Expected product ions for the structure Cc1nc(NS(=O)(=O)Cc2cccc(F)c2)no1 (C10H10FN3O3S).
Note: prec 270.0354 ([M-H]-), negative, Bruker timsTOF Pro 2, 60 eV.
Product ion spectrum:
109.0464[100%]  89.0402[18%]  63.9629[15%]  77.9652[3%]  83.0265[2%]
